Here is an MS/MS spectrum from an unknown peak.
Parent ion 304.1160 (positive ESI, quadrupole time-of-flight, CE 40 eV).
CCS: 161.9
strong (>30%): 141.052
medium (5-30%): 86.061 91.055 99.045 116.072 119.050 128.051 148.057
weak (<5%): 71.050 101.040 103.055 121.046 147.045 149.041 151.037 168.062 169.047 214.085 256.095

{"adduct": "[M+H]+", "formula": "C14H16F3NO3", "groups": "amide; alcohol; benzene ring; trifluoromethyl", "smiles": "CC1(C(=O)NC(CO)c2ccccc2C(F)(F)F)COC1"}
